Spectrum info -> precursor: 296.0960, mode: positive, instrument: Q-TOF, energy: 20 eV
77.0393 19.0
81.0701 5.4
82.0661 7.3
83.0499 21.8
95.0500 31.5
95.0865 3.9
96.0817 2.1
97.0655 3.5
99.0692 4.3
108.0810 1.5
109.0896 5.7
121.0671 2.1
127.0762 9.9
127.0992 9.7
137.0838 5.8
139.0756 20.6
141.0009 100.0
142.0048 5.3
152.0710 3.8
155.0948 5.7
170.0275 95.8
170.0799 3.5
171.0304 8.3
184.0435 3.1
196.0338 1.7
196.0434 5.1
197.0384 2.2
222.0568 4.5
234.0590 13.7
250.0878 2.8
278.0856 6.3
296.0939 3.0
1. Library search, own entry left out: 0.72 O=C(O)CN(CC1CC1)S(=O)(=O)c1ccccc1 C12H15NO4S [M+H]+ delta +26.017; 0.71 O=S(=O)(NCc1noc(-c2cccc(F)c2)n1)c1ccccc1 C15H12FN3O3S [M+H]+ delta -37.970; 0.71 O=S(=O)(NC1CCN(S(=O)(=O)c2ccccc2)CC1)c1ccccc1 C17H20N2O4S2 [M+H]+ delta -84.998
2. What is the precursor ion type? [M+H-H2O]+
3. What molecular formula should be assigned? C14H19NO5S
4. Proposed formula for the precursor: C14H18NO4S+
5. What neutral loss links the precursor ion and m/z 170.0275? C7H10O2
6. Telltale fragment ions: 77.0393 = phenyl
7. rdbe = 6
8. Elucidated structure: O=C(O)C(CNS(=O)(=O)c1ccccc1)C1CCOCC1
